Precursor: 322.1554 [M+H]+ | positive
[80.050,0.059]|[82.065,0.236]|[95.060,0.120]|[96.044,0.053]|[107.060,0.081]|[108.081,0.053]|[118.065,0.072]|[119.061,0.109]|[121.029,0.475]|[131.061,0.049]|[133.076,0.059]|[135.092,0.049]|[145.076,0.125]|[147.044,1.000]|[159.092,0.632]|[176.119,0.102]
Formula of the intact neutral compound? C19H19N3O2
Unsaturation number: 12
Chemical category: Piperazines
Report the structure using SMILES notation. O=C(C=CN1CC2CC1CN2c1ccccn1)c1ccccc1O
MS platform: Orbitrap ID-X
Which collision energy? NCE 60
